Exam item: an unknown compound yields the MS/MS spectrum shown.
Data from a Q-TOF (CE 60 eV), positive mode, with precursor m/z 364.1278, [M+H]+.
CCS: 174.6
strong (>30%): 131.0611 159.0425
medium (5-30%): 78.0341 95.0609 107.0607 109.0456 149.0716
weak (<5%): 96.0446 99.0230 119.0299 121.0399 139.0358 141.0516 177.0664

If [M+H]+ is correct, the neutral compound is 364.1278 - 1.0073 = 363.1205 Da.
Elemental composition C18H16F3N3O2 (+2.9 ppm, RDBE 11), picked from 97 formulas within 10 ppm.
Main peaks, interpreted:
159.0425 C8H6F3+, loss of C10H11N3O2
107.0607 C6H7N2+, loss of C12H10F3NO2
95.0609 C5H7N2+, loss of C13H10F3NO2
78.0341 C5H4N+, loss of C13H13F3N2O2
Substructure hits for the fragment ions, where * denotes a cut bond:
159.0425 *Cc1cccc(C(F)(F)F)c1
95.0609 *Nc1ccccn1
78.0341 *c1ccccn1
Result: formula C18H16F3N3O2, SMILES O=C(Nc1ccccn1)C1CC(=O)N(Cc2cccc(C(F)(F)F)c2)C1
